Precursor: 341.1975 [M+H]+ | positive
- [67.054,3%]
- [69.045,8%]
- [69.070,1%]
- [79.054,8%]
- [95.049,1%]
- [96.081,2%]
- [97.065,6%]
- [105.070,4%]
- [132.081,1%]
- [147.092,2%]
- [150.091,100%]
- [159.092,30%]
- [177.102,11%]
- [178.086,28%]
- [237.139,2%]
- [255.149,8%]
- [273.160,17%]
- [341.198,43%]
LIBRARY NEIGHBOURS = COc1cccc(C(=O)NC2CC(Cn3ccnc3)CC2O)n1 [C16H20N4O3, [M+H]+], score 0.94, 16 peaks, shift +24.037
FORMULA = C19H24N4O2
FRAGMENTS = 273.160 C16H21N2O2+, 177.102 C10H13N2O+, 159.092 C10H11N2+, 150.091 C9H12NO+, 69.045 C3H5N2+
SMILES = O=C(NC1CC(Cn2ccnc2)CC1O)c1cc2c(cn1)CCCC2
INSTRUMENT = Orbitrap ID-X
COLLISION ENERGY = stepped or merged NCE 20/45/60
